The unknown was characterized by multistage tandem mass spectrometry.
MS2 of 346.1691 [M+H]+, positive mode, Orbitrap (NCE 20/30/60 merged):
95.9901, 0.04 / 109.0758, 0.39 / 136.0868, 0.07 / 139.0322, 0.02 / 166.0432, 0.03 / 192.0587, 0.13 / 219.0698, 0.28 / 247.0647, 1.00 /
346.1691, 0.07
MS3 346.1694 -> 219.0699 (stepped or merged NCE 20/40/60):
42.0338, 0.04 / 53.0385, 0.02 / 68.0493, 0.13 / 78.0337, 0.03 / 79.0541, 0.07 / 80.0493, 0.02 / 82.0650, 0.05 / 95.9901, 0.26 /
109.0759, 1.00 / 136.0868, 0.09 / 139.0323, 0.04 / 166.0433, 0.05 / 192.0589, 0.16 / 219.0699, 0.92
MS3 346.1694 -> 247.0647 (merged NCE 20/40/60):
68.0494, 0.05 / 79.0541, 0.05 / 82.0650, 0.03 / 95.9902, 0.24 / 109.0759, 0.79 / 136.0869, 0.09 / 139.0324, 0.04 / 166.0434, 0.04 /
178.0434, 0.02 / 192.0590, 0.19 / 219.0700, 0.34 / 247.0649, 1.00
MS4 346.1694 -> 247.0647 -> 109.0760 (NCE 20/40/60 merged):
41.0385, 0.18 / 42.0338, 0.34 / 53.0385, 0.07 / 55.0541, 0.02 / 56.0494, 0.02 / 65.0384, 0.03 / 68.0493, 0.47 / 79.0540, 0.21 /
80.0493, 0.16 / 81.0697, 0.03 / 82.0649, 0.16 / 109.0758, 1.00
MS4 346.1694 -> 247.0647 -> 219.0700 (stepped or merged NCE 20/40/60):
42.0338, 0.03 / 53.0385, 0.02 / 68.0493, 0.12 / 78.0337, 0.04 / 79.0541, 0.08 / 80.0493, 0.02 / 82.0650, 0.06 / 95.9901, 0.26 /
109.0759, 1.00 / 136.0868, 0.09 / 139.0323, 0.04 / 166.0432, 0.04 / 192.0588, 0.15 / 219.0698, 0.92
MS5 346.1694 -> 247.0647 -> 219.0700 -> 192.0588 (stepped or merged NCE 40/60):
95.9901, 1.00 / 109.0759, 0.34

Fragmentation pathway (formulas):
C17H24N5OS+ -(C7H13NO)-> C10H11N4S+
C17H24N5OS+ -(C6H13N)-> C11H11N4OS+ -(CO)-> C10H11N4S+ -(CHN)-> C9H10N3S+
formula	C17H23N5OS
smiles	c1c(SCC(=O)NC2CCCCC2)ncnc1-n1nc(C)cc1C
